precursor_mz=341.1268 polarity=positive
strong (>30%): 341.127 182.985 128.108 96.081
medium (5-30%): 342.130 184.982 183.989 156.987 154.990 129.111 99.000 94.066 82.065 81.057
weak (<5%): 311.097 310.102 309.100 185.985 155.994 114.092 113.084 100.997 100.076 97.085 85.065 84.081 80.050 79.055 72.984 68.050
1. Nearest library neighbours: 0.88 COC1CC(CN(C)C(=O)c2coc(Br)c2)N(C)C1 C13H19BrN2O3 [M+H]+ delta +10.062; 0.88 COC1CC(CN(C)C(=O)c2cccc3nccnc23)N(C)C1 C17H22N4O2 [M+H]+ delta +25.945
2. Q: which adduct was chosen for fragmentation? [M+H]+
3. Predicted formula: C16H21ClN2O4
4. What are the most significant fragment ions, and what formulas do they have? 182.985 C8H4ClO3+; 128.108 C7H14NO+; 96.081 C6H10N+
5. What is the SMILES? COC1CC(CN(C)C(=O)c2cc(Cl)c3c(c2)OCO3)N(C)C1
6. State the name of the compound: 7-chloro-N-{[(2S,4S)-4-methoxy-1-methylpyrrolidin-2-yl]methyl}-N-methyl-1,3-dioxaindane-5-carboxamide
7. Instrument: Bruker timsTOF Pro 2
8. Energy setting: 20/40/60 eV combined
9. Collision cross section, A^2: 177.9
